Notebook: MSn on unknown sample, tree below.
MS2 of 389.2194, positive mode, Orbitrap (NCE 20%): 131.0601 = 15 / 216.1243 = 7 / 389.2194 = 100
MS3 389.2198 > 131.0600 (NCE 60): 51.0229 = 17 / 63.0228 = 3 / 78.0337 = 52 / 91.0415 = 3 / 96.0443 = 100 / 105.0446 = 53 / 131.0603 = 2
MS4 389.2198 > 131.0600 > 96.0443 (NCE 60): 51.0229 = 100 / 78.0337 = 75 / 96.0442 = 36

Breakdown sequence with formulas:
C21H25N8+ -(C13H18N6)-> C8H7N2+
adduct: [M+H]+
formula: C21H24N8
smiles: c1(N2CCN(Cc3cn4ccccc4n3)CC2)cc(-n2nc(C)cc2C)ncn1
